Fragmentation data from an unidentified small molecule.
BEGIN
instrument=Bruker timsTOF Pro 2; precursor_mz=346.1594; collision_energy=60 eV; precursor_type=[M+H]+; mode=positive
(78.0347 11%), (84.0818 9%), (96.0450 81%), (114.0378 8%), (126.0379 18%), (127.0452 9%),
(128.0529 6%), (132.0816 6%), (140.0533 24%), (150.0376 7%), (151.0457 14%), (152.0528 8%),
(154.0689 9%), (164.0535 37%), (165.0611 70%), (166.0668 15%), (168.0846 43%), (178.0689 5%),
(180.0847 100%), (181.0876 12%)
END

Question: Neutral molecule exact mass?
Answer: 345.1511
Question: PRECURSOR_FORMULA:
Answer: C18H24N3O2S+
Question: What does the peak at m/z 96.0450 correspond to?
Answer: C5H6NO+
Question: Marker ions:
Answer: 84.0818 = tetrahydropyridinium (piperidine type)
Question: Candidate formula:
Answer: C18H23N3O2S
Question: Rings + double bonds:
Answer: 9
Question: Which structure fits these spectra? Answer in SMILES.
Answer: c1(=O)ccccn1CCC(=O)N1CCCC(c2nc(CC)cs2)C1
